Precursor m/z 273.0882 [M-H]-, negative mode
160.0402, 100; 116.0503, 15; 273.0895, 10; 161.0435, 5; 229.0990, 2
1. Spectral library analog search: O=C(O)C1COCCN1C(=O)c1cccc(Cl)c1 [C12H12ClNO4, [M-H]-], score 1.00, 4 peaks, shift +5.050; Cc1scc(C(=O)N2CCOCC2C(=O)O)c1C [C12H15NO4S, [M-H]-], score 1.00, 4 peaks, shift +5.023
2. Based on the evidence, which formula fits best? C14H14N2O4
3. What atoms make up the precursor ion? C14H13N2O4-
4. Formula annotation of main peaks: 116.0503 C8H6N-
5. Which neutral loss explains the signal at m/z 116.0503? C6H7NO4
6. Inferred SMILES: O=C(O)C1COCCN1C(=O)c1ccc2[nH]ccc2c1
7. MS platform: Bruker timsTOF Pro 2
8. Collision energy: 20/40/60 eV combined
9. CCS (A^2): 168.5
